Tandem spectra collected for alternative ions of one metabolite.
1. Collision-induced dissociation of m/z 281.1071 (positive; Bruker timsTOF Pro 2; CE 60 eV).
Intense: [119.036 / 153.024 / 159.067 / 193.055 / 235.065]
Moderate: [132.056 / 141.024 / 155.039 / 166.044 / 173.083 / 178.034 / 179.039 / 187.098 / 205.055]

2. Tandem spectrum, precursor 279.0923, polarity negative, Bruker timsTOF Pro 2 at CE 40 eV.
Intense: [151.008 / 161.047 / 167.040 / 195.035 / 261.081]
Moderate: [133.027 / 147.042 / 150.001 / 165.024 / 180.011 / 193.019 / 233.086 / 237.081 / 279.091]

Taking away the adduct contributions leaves 280.0998 from 281.1071 as [M+H]+, 280.0996 from 279.0923 as [M-H]-.
1. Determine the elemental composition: C12H16N4O2S
2. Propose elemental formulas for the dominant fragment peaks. from the [M-H]- precursor, 261.081 C12H13N4OS-; 195.035 C7H7N4OS-; 167.040 C6H7N4S-; 161.047 C7H5N4O-; 151.008 C5H3N4S-
3. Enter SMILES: CC1(O)CCCN(c2ncnc3c2NC(=O)CS3)C1
4. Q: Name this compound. 4-(3-hydroxy-3-methylpiperidin-1-yl)-5H,6H,7H-pyrimido[4,5-b][1,4]thiazin-6-one
